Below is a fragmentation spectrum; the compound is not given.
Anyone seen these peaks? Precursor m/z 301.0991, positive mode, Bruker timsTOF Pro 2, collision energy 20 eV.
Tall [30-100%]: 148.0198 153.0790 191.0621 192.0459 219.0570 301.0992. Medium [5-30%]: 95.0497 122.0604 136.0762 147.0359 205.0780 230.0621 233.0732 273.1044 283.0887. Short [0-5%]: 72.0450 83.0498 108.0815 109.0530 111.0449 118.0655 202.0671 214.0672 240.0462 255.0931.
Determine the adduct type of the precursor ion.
[M+H]+
So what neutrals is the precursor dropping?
H2O (water) to 283.0887
Suggest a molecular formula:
C16H13FN2O3
Deduced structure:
N#Cc1c(F)cccc1C(=O)N1CCOC(c2ccco2)C1
